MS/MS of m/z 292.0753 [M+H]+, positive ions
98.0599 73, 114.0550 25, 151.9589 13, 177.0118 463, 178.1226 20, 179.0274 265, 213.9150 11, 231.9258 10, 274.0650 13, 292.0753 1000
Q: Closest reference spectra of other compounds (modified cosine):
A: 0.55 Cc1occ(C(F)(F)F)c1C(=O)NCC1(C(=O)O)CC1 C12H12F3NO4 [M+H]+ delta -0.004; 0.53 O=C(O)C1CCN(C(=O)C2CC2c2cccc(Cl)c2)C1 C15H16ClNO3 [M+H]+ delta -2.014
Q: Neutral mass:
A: 291.0678
Q: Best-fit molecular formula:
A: C13H13N3O3S
Q: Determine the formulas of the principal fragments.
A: 179.0274 C8H7N2OS+, 177.0118 C8H5N2OS+, 98.0599 C5H8NO+
Q: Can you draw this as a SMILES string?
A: Cc1nsc2ncc(C(=O)N3CCC(C(=O)O)C3)cc12
Q: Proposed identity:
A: 1-{3-methyl-[1,2]thiazolo[5,4-b]pyridine-5-carbonyl}pyrrolidine-3-carboxylic acid
Q: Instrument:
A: Orbitrap ID-X
Q: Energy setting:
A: NCE 20
